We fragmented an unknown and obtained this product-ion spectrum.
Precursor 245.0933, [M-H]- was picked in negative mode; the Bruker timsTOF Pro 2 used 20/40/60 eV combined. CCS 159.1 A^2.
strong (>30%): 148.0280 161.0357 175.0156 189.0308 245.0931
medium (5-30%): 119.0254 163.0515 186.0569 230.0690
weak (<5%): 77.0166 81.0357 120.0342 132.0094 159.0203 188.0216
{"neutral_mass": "246.1004", "precursor_ion": "C13H13N2O3-", "fragments": "189.0308 C9H5N2O3-; 175.0156 C8H3N2O3-; 163.0515 C8H7N2O2-; 161.0357 C8H5N2O2-; 148.0280 C7H4N2O2-", "formula": "C13H14N2O3", "groups": "amide; benzene ring", "smiles": "C=CCCC(=O)Nc1ccc2c(c1)oc(=O)n2C"}
